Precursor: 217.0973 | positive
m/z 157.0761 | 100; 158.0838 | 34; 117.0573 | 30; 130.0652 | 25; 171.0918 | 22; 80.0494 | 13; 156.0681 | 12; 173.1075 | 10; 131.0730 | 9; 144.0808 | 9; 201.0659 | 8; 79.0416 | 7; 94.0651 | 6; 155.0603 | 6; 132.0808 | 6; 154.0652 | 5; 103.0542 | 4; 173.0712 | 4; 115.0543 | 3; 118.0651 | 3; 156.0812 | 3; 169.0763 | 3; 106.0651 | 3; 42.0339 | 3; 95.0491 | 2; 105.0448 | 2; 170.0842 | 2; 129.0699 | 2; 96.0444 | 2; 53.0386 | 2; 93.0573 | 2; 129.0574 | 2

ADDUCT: [M+H]+
CANDIDATE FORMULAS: C12H12N2O2 (+0.7 ppm), C9H13FN2O3 (-4.6 ppm), C7H13ClN6 (+4.6 ppm); 5 CHNOPSFCl formulas within 5 ppm
FORMULA: C12H12N2O2
GROUPS: carboxylic acid, pyridine
SMILES: Cc1cc(C(=O)O)c(C)n1-c1cccnc1
NAME: 2,5-dimethyl-1-(pyridin-3-yl)-1H-pyrrole-3-carboxylic acid
INSTRUMENT: Orbitrap ID-X
COLLISION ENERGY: NCE 60%
